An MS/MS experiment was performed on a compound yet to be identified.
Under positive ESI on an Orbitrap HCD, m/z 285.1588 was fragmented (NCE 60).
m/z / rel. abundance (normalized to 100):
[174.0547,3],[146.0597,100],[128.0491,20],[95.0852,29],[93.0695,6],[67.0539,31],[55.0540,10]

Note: [M+H]+ assumed; M = 285.1588 - 1.0073 = 284.1515 Da.
At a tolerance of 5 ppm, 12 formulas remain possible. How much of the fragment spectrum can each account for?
C12H21ClN6 -0.3 ppm, 89%
C10H17FN8O +2.1 ppm, 89%
C17H20N2O2 -3.4 ppm, 100%
C8H22FN6O2P -3.7 ppm, 97%
Tied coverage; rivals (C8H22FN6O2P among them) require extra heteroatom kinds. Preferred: C17H20N2O2, -3.4 ppm, RDBE 9.
Taking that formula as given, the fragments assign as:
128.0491 C9H6N+, loss of C8H15NO2
95.0852 C7H11+, loss of C10H10N2O2
93.0695 C7H9+, loss of C10H12N2O2
67.0539 C5H7+, loss of C12H14N2O2
55.0540 C4H7+, loss of C13H14N2O2
Here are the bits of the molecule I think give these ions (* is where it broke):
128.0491 *c1ccc2ccccc2n1
95.0852 *CC1(*)CCCCC1
93.0695 *CC1(*)CCCCC1
67.0539 *CCCCC*
Match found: C17H20N2O2 / O=C(NCC1(O)CCCCC1)c1ccc2ccccc2n1
